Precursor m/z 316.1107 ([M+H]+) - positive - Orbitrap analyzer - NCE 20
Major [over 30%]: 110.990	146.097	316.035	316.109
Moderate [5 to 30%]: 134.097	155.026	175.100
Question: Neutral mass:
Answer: 315.1026
Question: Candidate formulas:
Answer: C18H18ClNO2 (+2.6 ppm), C14H11F2N7 (-3.1 ppm), C17H18NO3P (+3.2 ppm), C16H14F5N (-3.9 ppm); 24 CHNOPSFCl formulas within 5 ppm
Question: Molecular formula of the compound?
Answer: C18H18ClNO2
Question: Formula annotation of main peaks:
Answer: 175.100 C11H13NO+; 155.026 C8H8ClO+; 146.097 C10H12N+; 134.097 C9H12N+
Question: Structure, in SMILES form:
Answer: Cc1cc(OCC(=O)Nc2ccc3c(c2)CCC3)ccc1Cl
